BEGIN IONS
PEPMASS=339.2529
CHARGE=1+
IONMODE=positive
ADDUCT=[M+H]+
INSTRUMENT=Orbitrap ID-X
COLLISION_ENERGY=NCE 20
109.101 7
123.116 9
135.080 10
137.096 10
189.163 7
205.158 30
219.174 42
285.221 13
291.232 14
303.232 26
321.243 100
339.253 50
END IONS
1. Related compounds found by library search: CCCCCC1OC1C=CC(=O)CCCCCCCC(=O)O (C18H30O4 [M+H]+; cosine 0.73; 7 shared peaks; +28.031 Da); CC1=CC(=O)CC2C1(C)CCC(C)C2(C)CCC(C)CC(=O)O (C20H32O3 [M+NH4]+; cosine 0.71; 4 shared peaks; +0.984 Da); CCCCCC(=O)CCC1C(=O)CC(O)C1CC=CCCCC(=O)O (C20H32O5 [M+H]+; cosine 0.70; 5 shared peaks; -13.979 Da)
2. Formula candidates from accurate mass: C20H34O4 (-0.3 ppm), C17H35FO5 (-3.6 ppm), C21H30N4 (-4.2 ppm); 10 CHNOPSFCl formulas within 5 ppm
3. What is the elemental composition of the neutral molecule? C20H34O4
4. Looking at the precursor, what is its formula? C20H35O4+
5. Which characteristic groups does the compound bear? ketone; alcohol
6. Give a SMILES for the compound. OCC(O)C(C)(O)CCC1C(C)=CC(=O)C2C(C)(C)CCCC12C
